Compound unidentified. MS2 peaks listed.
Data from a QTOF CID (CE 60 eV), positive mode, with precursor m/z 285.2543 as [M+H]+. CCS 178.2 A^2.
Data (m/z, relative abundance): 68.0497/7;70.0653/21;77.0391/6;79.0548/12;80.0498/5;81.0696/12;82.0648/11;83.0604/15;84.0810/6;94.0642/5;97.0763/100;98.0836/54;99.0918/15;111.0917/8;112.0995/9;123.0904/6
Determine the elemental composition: C16H32N2O2. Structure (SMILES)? CC(C)(C)C(O)CN1CCN(CC2CCCCO2)CC1.
